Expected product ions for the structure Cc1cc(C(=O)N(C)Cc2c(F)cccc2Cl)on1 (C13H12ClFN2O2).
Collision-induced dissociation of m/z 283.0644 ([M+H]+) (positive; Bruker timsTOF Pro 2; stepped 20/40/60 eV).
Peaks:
# +++ [>30%]
143.0065 [C7H5ClF+]
# ++ [5-30%]
107.0297 [C7H4F+]	108.0372 [C7H5F+]	283.0653 [C13H13ClFN2O2+]
# + [<5%]
116.9907	153.0667 [C7H9N2O2+]
